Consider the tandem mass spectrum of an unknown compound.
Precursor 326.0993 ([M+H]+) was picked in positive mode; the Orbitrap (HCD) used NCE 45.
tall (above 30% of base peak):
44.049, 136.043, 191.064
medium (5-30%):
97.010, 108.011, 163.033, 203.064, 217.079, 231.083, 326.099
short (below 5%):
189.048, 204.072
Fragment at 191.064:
C10H11N2S+
Molecular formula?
C14H19N3O2S2
Write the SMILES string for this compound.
CCS(=O)(=O)NCCn1nc(-c2ccsc2)cc1C1CC1
